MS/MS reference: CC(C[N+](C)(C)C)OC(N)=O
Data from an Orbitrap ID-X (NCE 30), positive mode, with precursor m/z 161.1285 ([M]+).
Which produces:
**strong [above 30% of base peak]** 102.055 [C4H8NO2+],59.049 [C3H7O+]
**medium [5-30%]** 60.081 [C3H10N+],41.039 [C3H5+]
**weak [below 5%]** 100.112 [C6H14N+]
